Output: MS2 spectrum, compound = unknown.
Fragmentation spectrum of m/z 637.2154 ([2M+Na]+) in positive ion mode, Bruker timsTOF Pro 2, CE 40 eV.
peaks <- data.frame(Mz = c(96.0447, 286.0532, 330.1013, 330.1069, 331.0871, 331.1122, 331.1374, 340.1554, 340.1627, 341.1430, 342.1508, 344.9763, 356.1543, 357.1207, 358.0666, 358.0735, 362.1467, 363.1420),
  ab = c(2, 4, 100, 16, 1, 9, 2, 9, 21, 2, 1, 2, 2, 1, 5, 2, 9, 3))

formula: C15H15F2N3O2
smiles: NC(=O)C1CC(F)CN1Cc1ncc(-c2cccc(F)c2)o1
name: (2S,4R)-4-fluoro-1-{[5-(3-fluorophenyl)-1,3-oxazol-2-yl]methyl}pyrrolidine-2-carboxamide
